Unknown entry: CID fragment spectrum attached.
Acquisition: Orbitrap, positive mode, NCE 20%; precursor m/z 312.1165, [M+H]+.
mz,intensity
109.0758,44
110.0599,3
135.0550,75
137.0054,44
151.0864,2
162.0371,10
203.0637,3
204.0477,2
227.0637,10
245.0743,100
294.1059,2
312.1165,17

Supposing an [M+H]+ ion, M works out to 312.1165 - 1.0073 = 311.1092 Da.
Mass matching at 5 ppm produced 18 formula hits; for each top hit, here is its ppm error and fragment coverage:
C17H17N3OS 0.0 ppm, 100%
C11H16F3N3O4 -0.2 ppm, 60%
C14H18FN3O2S -3.7 ppm, 96%
Top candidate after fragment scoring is C17H17N3OS at 0.0 ppm with RDBE 11.
Explaining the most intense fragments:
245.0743 C13H13N2OS+, loss of C4H5N
162.0371 C9H8NS+, loss of C8H10N2O
137.0054 C7H5OS+, loss of C10H13N3
135.0550 C7H7N2O+, loss of C10H11NS
109.0758 C6H9N2+, loss of C11H9NOS
Give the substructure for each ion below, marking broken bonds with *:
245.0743 *C(CC(=O)NCc1ccccn1)c1ccsc1
162.0371 *C(c1ccsc1)n1cccc1
137.0054 *C(=O)CC(*)c1ccsc1
135.0550 *C(=O)NCc1ccccn1
Structure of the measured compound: EiM08-39258, C17H17N3OS, O=C(CC(c1ccsc1)n1cccc1)NCc1ccccn1.
